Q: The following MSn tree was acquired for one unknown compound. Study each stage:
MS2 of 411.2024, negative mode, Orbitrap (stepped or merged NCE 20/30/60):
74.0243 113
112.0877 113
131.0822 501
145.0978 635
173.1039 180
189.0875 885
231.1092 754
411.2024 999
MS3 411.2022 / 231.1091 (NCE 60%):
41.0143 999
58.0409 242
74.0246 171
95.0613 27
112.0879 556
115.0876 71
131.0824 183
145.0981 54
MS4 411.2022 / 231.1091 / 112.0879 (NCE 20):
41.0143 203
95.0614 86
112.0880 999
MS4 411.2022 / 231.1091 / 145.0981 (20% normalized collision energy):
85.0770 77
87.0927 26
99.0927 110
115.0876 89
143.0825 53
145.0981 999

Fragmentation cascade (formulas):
C22H27N4O4-, minus C14H12 gives C8H15N4O4-, minus C3H5NO4 gives C5H10N3-
C22H27N4O4-, minus C14H12 gives C8H15N4O4-, minus C2H2N2O2 gives C6H13N2O2-
{"adduct": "[M-H]-", "formula": "C22H28N4O4", "class": "Benzene and substituted derivatives / Diphenylmethanes", "smiles": "c1cccc(C(COCC(=O)NC(CCCN=C(N)N)C(=O)O)c2ccccc2)c1"}
